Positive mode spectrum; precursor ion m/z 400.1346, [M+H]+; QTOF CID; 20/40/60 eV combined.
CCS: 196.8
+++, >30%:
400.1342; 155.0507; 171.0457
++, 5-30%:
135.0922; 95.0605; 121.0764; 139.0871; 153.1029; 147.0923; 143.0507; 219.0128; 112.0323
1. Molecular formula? C17H22FN3O5S
2. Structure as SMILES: COc1cc(F)c(S(=O)(=O)N2CC(CO)C(c3cnn(C)c3)C2)cc1OC
